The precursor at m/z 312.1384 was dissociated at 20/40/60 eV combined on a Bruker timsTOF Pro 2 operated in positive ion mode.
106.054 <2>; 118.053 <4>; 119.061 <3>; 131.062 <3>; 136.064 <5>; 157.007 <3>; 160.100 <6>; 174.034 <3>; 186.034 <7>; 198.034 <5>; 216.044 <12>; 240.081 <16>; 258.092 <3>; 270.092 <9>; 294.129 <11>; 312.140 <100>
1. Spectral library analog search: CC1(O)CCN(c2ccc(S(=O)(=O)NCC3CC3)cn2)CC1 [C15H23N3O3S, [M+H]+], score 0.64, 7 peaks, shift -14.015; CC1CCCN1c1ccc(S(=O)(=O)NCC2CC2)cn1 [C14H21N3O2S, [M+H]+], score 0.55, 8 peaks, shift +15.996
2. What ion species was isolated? [M+H]+
3. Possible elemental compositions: C9H16F3N7O2 (-2.0 ppm), C14H21N3O3S (+2.4 ppm), C19H18FNO2 (-3.3 ppm), C10H20F2N5O2P (-3.7 ppm); 33 CHNOPSFCl formulas within 10 ppm
4. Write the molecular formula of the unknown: C14H21N3O3S
5. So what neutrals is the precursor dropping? H2O (water) to 294.129
6. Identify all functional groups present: alcohol; sulfonamide; pyridine; pyrrolidine
7. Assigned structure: C1CC1CNS(=O)(=O)c1ccc(N2CC(O)CC2C)nc1
